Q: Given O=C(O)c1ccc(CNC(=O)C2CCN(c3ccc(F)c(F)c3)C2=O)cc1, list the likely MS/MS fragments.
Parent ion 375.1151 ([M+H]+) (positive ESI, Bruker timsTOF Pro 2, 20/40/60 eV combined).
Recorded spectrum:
(77.0382,7)
(79.0540,2)
(107.0494,56)
(135.0444,100)
(140.0308,4)
(168.0626,2)
(196.0574,5)
(340.0787,4)
(357.1045,21)
(375.1165,9)
Collision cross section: 194.6
